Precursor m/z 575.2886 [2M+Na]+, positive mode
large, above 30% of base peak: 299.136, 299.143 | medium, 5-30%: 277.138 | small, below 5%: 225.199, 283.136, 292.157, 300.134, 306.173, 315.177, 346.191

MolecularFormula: C12H24N2O3S
Which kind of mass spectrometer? Bruker timsTOF Pro 2
Energy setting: 20 eV
Collision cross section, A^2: 239.5
